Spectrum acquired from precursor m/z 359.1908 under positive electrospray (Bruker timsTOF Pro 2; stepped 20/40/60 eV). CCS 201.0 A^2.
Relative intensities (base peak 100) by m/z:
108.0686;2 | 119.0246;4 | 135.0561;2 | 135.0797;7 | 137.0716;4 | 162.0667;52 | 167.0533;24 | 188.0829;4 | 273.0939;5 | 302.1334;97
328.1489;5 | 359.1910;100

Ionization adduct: [M+H]+. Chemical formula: C19H26N4OS. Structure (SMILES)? CCCc1cc(C(=O)Nc2ccc(N3CCN(C)CC3)nc2)sc1C.
